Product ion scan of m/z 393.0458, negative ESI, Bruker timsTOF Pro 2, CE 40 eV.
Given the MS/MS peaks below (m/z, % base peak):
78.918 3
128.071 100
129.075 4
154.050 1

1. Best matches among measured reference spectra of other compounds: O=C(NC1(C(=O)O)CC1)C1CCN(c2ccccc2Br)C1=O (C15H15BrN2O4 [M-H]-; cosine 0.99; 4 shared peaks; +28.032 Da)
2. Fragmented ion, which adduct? [M-H]-
3. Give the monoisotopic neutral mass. 394.0528
4. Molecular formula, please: C17H19BrN2O4
5. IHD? 9
6. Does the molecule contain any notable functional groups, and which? carboxylic acid, amide, lactam, benzene ring, aryl bromide
7. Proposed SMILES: CC(NC(=O)C1CCN(c2ccccc2Br)C1=O)(C(=O)O)C1CC1
